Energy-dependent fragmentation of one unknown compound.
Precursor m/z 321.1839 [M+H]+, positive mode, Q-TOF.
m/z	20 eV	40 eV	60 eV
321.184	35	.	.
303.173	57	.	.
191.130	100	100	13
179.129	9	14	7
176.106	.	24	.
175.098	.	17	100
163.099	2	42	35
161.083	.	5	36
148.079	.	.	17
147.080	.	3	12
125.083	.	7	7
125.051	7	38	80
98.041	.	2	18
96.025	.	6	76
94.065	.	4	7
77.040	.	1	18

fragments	303.173 C15H20FN6+, 179.129 C9H15N4+, 176.106 C11H14NO+, 125.051 C6H6FN2+, 98.041 C5H5FN+, 96.025 C5H3FN+
formula	C15H21FN6O
smiles	CN(C)c1nnc(C2CC(O)C(CNc3ccc(F)cn3)C2)[nH]1
